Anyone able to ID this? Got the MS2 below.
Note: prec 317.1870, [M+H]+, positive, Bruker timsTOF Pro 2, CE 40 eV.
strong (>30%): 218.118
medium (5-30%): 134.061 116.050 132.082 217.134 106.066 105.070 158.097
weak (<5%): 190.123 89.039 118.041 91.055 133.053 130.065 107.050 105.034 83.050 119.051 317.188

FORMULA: C18H24N2O3
SMILES: CC(C)(C)C(=O)NCc1ccc(C(=O)N2C3COCC2C3)cc1
